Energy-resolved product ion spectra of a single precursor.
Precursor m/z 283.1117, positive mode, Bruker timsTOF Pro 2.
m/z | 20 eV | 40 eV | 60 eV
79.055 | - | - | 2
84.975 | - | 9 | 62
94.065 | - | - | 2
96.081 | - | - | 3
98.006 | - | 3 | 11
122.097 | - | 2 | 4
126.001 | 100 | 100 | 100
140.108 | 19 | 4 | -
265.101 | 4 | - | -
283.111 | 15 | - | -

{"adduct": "[M+H]+", "fragments": "140.108 C8H14NO+; 126.001 C5H4NOS+; 98.006 C4H4NS+", "formula": "C13H18N2O3S", "smiles": "Cc1nscc1C(=O)N1CCCCC1CCC(=O)O"}
